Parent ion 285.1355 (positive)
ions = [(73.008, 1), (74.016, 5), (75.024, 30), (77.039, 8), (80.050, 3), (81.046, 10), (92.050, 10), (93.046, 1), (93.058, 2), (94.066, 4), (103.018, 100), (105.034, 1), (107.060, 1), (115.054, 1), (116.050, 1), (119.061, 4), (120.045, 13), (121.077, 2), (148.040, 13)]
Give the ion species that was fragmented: [M+H]+
Top-ranked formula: C15H16N4O2
Precursor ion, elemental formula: C15H17N4O2+
Which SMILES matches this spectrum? NC(=O)c1ccc(C(=O)N2CCCC2c2cn[nH]c2)cc1
Which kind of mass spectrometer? Bruker timsTOF Pro 2
Collision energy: 60 eV
Collision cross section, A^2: 167.3
